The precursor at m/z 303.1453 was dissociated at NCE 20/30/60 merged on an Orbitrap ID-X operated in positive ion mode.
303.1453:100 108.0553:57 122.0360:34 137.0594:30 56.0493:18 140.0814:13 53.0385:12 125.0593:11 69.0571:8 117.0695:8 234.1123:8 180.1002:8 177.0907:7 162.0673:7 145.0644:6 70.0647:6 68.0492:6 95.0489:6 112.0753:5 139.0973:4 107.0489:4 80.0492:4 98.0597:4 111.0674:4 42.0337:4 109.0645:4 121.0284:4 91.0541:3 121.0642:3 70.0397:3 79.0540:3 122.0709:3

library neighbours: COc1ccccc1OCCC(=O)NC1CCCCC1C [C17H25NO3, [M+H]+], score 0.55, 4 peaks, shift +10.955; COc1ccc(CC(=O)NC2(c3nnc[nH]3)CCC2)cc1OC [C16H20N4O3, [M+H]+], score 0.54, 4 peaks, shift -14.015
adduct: [M+H]+
candidate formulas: C15H18N4O3 (+0.4 ppm), C12H22ClF3N2O (+2.5 ppm), C11H22F3N2O2P (+3.1 ppm), C10H19ClN8O (+3.3 ppm); 17 CHNOPSFCl formulas within 5 ppm
formula: C15H18N4O3
groups: amide; methoxy; benzene ring
smiles: COc1ccccc1OCC(=O)N1CC(Cn2ccnn2)C1
